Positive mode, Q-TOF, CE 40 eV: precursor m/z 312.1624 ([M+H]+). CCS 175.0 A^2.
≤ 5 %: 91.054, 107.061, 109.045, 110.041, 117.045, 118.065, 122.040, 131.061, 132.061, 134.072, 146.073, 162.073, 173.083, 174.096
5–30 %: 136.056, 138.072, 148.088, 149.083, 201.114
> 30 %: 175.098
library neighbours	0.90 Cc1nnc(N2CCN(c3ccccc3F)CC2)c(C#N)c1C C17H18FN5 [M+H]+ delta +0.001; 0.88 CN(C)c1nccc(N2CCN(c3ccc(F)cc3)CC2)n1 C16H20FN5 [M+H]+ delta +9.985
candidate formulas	C17H18FN5 (+1.6 ppm), C10H26N5O2PS (+2.1 ppm), C11H20F3N5O2 (-5.7 ppm), C12H25NO8 (-9.3 ppm); 25 CHNOPSFCl formulas within 10 ppm
formula	C17H18FN5
precursor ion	C17H19FN5+
rdbe	11
smiles	Cc1nnc(N2CCN(c3ccc(F)cc3)CC2)c(C#N)c1C
